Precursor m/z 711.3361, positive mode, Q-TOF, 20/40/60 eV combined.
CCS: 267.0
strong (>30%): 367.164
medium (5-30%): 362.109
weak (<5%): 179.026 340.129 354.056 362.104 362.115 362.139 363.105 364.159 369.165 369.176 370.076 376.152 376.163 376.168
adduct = [2M+Na]+
formula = C19H24N2O4
